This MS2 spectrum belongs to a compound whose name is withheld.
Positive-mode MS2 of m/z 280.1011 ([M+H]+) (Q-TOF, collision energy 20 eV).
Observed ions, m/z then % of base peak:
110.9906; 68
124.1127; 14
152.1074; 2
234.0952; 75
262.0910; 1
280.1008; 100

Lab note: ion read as [M+H]+, so M = 280.1011 - 1.0073 = 279.0938 Da.
Of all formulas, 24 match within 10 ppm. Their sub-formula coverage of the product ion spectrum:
C11H18FNO4S -0.8 ppm, 100%
C14H17NO3S +3.3 ppm, 100%
C11H15F2NO5 +7.1 ppm, 100%
Same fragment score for C14H17NO3S and C11H15F2NO5; reported formula C14H17NO3S (error +3.3 ppm, RDBE 7).
Product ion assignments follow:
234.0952 C13H16NOS+, loss of formic acid (or H2O + CO) (CH2O2)
124.1127 C8H14N+, loss of C6H4O3S
110.9906 C5H3OS+, loss of C9H15NO2
Structure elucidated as O=C(c1ccsc1)N1CC2CCCCC2(C(=O)O)C1; its formula is C14H17NO3S.
